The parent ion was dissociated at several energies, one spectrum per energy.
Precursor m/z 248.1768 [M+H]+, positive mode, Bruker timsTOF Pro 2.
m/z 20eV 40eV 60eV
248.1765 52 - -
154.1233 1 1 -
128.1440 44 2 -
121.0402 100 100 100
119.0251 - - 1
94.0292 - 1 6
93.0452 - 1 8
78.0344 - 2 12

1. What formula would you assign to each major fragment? 128.1440 C8H18N+; 121.0402 C6H5N2O+; 78.0344 C5H4N+
2. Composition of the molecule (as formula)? C14H21N3O
3. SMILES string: CC1CCCC(C)N(C(=O)Nc2cccnc2)C1
